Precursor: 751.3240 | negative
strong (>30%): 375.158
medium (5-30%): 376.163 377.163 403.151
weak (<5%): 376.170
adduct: [2M-H]-
formula: C20H20N6O2
fragments: 375.158 C20H19N6O2-
instrument: Bruker timsTOF Pro 2
collision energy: stepped 20/40/60 eV
ccs: 281.2
